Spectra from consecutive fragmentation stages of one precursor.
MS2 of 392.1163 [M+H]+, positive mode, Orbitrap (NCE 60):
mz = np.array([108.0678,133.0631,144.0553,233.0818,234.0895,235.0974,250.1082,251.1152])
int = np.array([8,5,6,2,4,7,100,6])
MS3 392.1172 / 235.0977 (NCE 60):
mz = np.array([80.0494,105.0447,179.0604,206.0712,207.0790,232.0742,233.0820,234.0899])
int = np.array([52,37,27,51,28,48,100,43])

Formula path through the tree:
C20H18N5O2S+, minus C6H7NO2S gives C14H11N4+
- Give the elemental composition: C20H17N5O2S
- Structure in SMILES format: Nc1ccc(Nc2nc3ccccc3nc2NS(=O)(=O)c2ccccc2)cc1
